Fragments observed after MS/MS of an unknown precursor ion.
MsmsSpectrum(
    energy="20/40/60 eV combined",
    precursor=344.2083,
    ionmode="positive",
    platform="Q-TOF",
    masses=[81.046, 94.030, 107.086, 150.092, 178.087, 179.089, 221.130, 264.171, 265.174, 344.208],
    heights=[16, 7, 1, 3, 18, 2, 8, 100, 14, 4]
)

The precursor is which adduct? [M+H]+. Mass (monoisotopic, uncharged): 343.2008. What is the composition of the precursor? C18H26N5O2+. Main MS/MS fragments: 264.171 C14H22N3O2+; 221.130 C12H17N2O2+; 178.087 C10H12NO2+; 150.092 C9H12NO+; 94.030 C5H4NO+; 81.046 C4H5N2+. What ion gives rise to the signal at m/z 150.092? C9H12NO+. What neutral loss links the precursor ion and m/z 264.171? C4H4N2. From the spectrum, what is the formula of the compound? C18H25N5O2. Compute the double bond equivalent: 9. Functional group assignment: amide; phenol; tertiary amine; pyridine; piperazine; pyrazole. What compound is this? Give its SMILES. CC(C)Cc1cc(C(=O)N2CCN(Cc3cn[nH]c3)CC2)cc(O)n1. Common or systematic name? 6-(2-methylpropyl)-4-{4-[(1H-pyrazol-4-yl)methyl]piperazine-1-carbonyl}pyridin-2-ol.
